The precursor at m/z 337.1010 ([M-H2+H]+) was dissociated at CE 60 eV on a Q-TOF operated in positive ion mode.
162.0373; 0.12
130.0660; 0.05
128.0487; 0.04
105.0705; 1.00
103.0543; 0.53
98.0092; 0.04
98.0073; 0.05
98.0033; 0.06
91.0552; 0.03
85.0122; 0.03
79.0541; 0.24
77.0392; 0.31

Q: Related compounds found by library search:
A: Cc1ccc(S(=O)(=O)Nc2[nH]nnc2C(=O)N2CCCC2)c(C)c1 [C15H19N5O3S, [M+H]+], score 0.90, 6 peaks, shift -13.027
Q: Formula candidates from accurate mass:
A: C19H18N2O2S (+1.4 ppm), C11H22F4N2OS2 (-4.7 ppm), C14H24FO4PS (-6.9 ppm), C11H16F6N2O3 (+8.5 ppm), C9H13F3N8O3 (+9.2 ppm); 80 CHNOPSFCl formulas within 10 ppm
Q: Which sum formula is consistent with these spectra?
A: C19H18N2O2S
Q: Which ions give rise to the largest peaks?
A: 105.0705 C8H9+; 103.0543 C8H7+; 77.0392 C6H5+
Q: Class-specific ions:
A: 91.0552 = benzyl/tropylium; 77.0392 = phenyl
Q: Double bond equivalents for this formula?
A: 12
Q: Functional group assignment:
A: amide; benzene ring; thiazole
Q: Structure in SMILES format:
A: Cc1ccccc1CNC(=O)Cn1cc(-c2ccccc2)sc1=O
